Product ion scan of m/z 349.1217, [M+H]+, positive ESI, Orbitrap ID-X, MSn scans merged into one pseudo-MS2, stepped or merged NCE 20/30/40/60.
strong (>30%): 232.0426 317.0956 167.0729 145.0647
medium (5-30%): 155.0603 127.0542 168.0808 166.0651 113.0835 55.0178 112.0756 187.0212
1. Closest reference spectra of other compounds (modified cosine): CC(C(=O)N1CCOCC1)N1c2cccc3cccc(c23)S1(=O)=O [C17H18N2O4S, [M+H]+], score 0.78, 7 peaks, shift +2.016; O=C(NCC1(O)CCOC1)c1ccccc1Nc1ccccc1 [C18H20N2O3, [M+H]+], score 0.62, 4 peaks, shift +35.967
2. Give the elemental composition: C17H20N2O4S
3. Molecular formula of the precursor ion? C17H21N2O4S+
4. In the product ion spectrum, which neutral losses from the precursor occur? CH4O (methanol) to 317.0956
5. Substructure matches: amide, methoxy, aniline nitrogen, sulfonamide, benzene ring
6. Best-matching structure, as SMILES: c12c3cccc1cccc2S(=O)(=O)N3C(C)C(=O)NCCCOC
7. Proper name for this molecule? 2-(1,1-dioxido-2H-naphtho[1,8-cd]isothiazol-2-yl)-N-(3-methoxypropyl)propanamide
